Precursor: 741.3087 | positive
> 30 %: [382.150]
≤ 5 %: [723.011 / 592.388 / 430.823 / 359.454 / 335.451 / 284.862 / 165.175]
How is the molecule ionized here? [2M+Na]+
Top-ranked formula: C17H21N5O4
Elemental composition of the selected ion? C34H42N10NaO8+
Instrument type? Bruker timsTOF Pro 2
Collision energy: 40 eV
CCS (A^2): 258.6
